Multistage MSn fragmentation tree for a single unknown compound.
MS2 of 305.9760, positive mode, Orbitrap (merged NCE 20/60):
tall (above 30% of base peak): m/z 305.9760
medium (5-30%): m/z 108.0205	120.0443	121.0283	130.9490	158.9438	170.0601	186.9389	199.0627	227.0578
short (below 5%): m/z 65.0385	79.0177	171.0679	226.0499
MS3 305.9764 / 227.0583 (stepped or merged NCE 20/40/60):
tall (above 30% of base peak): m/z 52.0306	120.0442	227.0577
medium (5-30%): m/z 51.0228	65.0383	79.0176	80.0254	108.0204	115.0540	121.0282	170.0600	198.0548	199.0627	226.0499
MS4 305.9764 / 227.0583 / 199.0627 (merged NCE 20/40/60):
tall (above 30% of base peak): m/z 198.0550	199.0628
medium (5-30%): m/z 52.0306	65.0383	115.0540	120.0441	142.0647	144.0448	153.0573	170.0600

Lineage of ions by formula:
C13H9BrNO3+, minus Br gives C13H9NO3+, minus CO gives C12H9NO2+
- Which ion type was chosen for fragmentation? [M+H]+
- Chemical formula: C13H8BrNO3
- Connectivity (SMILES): Oc1ccc(-c2nc3cc(O)cc(Br)c3o2)cc1
